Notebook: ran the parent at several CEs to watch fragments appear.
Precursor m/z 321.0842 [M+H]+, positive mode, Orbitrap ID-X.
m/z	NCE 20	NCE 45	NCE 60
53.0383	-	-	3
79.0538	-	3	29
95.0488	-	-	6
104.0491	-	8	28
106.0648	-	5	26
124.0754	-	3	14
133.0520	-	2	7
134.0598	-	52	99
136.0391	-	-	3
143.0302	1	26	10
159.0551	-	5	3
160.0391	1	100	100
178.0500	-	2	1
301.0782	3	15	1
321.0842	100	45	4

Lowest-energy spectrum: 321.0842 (C16H12F3N2O2+) on top. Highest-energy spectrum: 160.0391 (C9H6NO2+) on top.
1. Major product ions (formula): 301.0782 C16H11F2N2O2+; 160.0391 C9H6NO2+; 134.0598 C8H8NO+; 106.0648 C7H8N+; 104.0491 C7H6N+; 79.0538 C6H7+
2. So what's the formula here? C16H11F3N2O2
3. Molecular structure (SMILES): Cc1ccc2oc(C(=O)Nc3ccc(C(F)(F)F)cc3)cc2n1
